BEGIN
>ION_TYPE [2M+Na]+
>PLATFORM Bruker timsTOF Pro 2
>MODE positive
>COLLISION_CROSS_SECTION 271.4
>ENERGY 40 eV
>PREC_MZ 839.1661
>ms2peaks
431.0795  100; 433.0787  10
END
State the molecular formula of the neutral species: C20H16N4O4S.
